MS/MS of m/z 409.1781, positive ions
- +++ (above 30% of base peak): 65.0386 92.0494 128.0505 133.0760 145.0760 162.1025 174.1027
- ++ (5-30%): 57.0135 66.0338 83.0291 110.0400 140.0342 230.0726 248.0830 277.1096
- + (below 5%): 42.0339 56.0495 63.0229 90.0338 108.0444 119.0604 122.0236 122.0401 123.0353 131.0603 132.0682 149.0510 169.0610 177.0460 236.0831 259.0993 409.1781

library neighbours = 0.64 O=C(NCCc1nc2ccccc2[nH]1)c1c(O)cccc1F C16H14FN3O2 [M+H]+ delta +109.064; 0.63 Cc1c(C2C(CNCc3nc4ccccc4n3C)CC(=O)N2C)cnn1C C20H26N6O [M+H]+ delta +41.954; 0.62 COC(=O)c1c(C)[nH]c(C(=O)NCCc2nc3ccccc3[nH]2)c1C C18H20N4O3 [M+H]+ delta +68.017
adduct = [M+H]+
candidate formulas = C21H21FN6O2 (-0.4 ppm), C12H23F2N10O2P (-0.7 ppm), C17H32ClF3O3S (-1.1 ppm), C19H34FO2PS2 (-3.3 ppm); 76 CHNOPSFCl formulas within 5 ppm
formula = C21H21FN6O2
groups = amide, secondary amine, benzene ring, pyridine, imidazole, aryl fluoride
smiles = O=C(NCc1ncccc1F)c1coc(CCNCCc2nc3ccccc3[nH]2)n1
instrument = Orbitrap ID-X, MSn scans merged into one pseudo-MS2
collision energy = NCE 20/30/40/60 merged
